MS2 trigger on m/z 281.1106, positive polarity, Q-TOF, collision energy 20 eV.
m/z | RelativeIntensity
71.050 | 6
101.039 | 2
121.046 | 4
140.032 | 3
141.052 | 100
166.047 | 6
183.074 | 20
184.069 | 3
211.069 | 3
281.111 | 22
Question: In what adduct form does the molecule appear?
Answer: [M+H]+
Question: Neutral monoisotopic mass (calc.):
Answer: 280.1023
Question: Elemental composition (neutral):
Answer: C14H14F2N2O2
Question: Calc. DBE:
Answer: 8
Question: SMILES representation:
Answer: CC(c1noc(C2CCCO2)n1)c1c(F)cccc1F
Question: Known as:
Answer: 3-[1-(2,6-difluorophenyl)ethyl]-5-(oxolan-2-yl)-1,2,4-oxadiazole
